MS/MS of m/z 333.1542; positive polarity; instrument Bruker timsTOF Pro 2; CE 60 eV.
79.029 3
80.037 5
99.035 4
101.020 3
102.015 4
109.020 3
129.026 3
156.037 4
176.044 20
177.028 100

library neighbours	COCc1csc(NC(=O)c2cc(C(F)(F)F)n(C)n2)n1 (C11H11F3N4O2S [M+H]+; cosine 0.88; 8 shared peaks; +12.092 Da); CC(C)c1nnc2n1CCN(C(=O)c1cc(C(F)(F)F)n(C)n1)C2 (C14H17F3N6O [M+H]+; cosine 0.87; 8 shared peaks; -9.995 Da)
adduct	[M+H]+
candidate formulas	C11H20F4N4O3 (-0.7 ppm), C9H25FN6O2S2 (+1.4 ppm), C14H19F3N4O2 (+2.7 ppm), C16H20N4O4 (-4.6 ppm), C12H27F2N2O2PS (-8.9 ppm); 49 CHNOPSFCl formulas within 10 ppm
formula	C14H19F3N4O2
precursor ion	C14H20F3N4O2+
groups	amide, lactam, piperazine, pyrazole, trifluoromethyl
smiles	N1(C(=O)c2cc(C(F)(F)F)n(C)n2)CCN(CC(C)C)C(=O)C1
